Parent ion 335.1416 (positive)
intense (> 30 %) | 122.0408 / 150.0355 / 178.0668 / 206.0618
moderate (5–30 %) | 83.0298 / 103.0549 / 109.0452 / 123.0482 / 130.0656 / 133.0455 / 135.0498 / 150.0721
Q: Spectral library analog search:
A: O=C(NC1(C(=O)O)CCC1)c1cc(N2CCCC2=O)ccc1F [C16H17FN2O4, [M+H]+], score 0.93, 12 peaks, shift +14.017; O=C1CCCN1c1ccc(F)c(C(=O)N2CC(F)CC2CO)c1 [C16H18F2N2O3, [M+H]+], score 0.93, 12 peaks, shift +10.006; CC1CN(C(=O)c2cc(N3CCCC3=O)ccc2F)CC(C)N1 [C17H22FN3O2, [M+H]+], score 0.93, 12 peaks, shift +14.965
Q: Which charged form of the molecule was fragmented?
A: [M+H]+
Q: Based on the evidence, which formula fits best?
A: C17H19FN2O4
Q: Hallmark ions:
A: 109.0452 = fluorobenzyl
Q: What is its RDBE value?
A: 9
Q: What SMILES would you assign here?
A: CC1(C(=O)O)CCN(C(=O)c2cc(N3CCCC3=O)ccc2F)C1
Q: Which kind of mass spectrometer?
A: Bruker timsTOF Pro 2
Q: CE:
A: 60 eV
